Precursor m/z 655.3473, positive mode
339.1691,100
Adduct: [2M+Na]+
Neutral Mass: 316.1787
Formula: C18H24N2O3
Instrument: Bruker timsTOF Pro 2
Collision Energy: 20 eV
Ccs: 253.0
